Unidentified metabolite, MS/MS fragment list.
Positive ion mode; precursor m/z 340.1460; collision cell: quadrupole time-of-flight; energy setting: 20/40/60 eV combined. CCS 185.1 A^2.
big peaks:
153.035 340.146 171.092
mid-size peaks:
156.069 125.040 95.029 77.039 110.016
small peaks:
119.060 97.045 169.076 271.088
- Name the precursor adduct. [M+H]+
- Molecular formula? C19H18FN3O2
- Functional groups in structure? amide, methoxy, benzene ring, pyrrolidine, imidazole, aryl fluoride
- Candidate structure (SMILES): COc1ccc(C(=O)N2CCCC2c2nc3ccccc3[nH]2)cc1F
